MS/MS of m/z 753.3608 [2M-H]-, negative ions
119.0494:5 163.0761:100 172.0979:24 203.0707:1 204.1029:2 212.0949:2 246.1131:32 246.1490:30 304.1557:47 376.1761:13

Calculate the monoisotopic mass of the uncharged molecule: 377.1838. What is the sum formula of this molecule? C20H27NO6. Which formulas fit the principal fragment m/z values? 376.1761 C20H26NO6-, 304.1557 C17H22NO4-, 246.1490 C15H20NO2-, 246.1131 C14H16NO3-, 172.0979 C8H14NO3-, 163.0761 C10H11O2-, 119.0494 C8H7O-. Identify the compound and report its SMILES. CC1(C)Cc2cccc(OCC(=O)N(CCC(=O)O)C3CCOCC3)c2O1. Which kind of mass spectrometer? Bruker timsTOF Pro 2. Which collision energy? 60 eV. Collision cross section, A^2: 273.4.
